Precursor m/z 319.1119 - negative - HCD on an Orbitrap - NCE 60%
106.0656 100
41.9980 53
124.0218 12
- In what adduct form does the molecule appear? [M-H]-
- Candidate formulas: C16H20N2O3S (-0.9 ppm), C14H14F2N6O (-1.7 ppm), C17H13FN6 (+1.9 ppm), C12H23ClF2O5 (-3.2 ppm), C17H21O4P (+4.5 ppm); 30 CHNOPSFCl formulas within 5 ppm
- So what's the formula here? C16H20N2O3S
- Which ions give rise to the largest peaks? 106.0656 C7H8N-; 41.9980 CNO-
- Resolved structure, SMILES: Cc1ccccc1NC(=O)NCC(OCCO)c1cccs1
